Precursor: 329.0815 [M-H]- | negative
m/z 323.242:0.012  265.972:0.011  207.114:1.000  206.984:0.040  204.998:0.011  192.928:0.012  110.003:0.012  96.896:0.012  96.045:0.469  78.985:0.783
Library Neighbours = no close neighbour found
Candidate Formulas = C13H18N2O6S (+0.7 ppm), C8H19ClN6O4S (+3.3 ppm), C14H14ClF3N4 (+8.7 ppm); 83 CHNOPSFCl formulas within 10 ppm
Formula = C13H18N2O6S
Smiles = CS(=O)(=O)N1CCCCC1C(=O)NCc1ccc(C(=O)O)o1
Instrument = Bruker timsTOF Pro 2
Collision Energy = 40 eV
Ccs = 178.4
